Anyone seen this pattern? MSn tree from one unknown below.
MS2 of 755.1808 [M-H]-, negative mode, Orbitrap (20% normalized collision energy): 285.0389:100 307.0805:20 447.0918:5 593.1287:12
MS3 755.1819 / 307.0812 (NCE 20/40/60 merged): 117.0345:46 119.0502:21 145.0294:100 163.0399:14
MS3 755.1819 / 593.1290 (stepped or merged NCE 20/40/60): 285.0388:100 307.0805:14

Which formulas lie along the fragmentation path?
C36H35O18-, minus C21H20O11 gives C15H15O7-
C36H35O18-, minus C6H10O5 gives C30H25O13-
FORMULA: C36H36O18
CLASS: Phenylpropanoids and polyketides > Flavonoids > Flavonoid glycosides
SMILES: O=C(C=Cc1ccc(O)cc1)OC1C(Oc2c(-c3ccc(O)cc3)oc3cc(OC4OC(CO)C(O)C(O)C4O)cc(O)c3c2=O)OC(CO)C(O)C1O
REPORTED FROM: Ononis vaginalis, Allium victorialis
